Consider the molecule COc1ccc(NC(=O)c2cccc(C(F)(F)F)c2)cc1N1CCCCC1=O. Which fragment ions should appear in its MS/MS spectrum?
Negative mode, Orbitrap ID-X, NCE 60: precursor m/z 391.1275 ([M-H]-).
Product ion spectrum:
145.026 : 7
148.027 : 4
149.035 : 12
175.014 : 31
175.050 : 11
187.051 : 2
231.076 : 100
293.053 : 33
294.061 : 7
303.074 : 6
305.053 : 26
320.040 : 39
320.079 : 7
331.105 : 3
347.064 : 11
375.095 : 4
376.103 : 14
